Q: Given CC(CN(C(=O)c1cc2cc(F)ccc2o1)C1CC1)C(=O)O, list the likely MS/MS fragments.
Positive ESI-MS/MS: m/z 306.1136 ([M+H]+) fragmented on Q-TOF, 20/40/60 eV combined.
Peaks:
288.104 : 20 C16H15FNO3+, 232.077 : 21 C13H11FNO2+, 163.020 : 100 C9H4FO2+, 126.092 : 7 C7H12NO+, 107.030 : 33 C7H4F+
Collision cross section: 166.9
